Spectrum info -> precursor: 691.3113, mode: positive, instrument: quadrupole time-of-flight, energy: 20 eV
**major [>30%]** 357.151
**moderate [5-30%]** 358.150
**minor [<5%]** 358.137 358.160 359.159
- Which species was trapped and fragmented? [2M+Na]+
- Monoisotopic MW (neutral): 334.1617
- Determine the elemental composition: C14H21F3N4O2
